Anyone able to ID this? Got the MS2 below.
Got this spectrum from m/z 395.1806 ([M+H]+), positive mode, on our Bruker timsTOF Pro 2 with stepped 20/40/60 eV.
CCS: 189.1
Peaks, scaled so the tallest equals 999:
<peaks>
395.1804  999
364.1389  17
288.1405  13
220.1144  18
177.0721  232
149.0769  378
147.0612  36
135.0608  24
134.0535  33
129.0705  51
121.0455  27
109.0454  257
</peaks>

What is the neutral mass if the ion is [M+H]+? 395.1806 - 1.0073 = 394.1733 Da.
Of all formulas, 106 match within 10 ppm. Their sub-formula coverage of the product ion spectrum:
C20H25ClF2N4 -0.7 ppm, 100%
C18H21F3N6O +1.1 ppm, 100%
C17H28F2N2O4S -1.2 ppm, 100%
C20H27FN2O3S +1.7 ppm, 100%
C15H22F4N6O2 -1.8 ppm, 100%
Peak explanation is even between C20H27FN2O3S and C20H25ClF2N4. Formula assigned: C20H27FN2O3S (+1.7 ppm, RDBE 8).
Going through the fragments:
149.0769 C10H10F+, loss of C10H18N2O3S
147.0612 C10H8F+, loss of C10H20N2O3S
134.0535 C9H7F+, loss of C11H21N2O3S
109.0454 C7H6F+, loss of C13H22N2O3S; fluorobenzyl
Fragment-to-structure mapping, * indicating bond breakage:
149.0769 *C1(Cc2ccccc2F)CC1
147.0612 *C1(Cc2ccccc2F)CC1
109.0454 *Cc1ccccc1F
Pretty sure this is CN=S1(=O)CCC2(CC1)CN(C(=O)C1(Cc3ccccc3F)CC1)CCO2 - formula checks out as C20H27FN2O3S.
